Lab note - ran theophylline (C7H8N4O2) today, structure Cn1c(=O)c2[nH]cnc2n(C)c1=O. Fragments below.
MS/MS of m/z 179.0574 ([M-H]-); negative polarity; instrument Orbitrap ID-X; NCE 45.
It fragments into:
Moderate (5–30 %): 44.998; 65.998; 79.017; 94.041; 135.007; 135.031; 179.057. Intense (> 30 %): 122.035; 164.033.
